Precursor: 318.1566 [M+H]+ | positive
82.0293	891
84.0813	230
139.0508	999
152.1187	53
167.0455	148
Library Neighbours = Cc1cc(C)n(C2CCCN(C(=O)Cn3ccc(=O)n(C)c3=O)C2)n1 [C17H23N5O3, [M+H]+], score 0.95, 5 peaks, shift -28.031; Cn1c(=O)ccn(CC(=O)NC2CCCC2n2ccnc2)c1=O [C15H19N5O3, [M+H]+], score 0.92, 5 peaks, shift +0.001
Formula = C15H19N5O3
Fragments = 139.0508 C6H7N2O2+; 84.0813 C5H10N+; 82.0293 C4H4NO+
Smiles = Cn1c(=O)ccn(CC(=O)N2CCCC(n3cccn3)C2)c1=O
Instrument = Bruker timsTOF Pro 2
Collision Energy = 40 eV
Ccs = 167.1
